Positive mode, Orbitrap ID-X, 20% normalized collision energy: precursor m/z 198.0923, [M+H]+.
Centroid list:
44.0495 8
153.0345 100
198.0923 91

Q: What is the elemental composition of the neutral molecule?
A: C10H12FNO2
Q: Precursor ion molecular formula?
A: C10H13FNO2+
Q: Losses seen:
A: C2H7N (dimethylamine or ethylamine) to 153.0345
Q: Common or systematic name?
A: 3-[(dimethylamino)methyl]-4-fluorobenzoic acid
Q: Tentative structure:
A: CN(C)Cc1cc(C(=O)O)ccc1F
